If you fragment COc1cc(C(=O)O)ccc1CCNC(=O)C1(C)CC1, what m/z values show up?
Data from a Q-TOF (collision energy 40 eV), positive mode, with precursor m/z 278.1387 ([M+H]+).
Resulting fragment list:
major (>30%): 77.0392	79.0546	83.0498	103.0547	105.0706	131.0498	149.0605	161.0601	179.0710
moderate (5-30%): 133.0656	135.0813	164.0472
CCS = 165.8
